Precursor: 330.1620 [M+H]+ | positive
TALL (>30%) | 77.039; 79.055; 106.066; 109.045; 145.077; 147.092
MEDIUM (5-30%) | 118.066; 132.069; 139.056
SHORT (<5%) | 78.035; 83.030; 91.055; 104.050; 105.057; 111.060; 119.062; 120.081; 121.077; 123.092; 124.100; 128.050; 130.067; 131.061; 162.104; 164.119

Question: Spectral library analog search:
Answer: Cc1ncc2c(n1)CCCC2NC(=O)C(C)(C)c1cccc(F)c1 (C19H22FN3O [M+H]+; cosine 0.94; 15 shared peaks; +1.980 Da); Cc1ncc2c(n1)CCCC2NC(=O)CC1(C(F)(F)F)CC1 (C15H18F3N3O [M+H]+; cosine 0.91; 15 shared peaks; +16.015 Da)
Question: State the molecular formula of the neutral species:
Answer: C18H20FN3O2
Question: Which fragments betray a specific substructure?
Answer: 109.045 = fluorobenzyl
Question: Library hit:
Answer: 2-(5-fluoro-2-methoxyphenyl)-N-(2-methyl-5,6,7,8-tetrahydroquinazolin-5-yl)acetamide
Question: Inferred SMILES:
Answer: COc1ccc(F)cc1CC(=O)NC1CCCc2nc(C)ncc21
Question: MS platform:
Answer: Bruker timsTOF Pro 2
Question: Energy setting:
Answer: 60 eV
Question: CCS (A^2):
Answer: 174.8
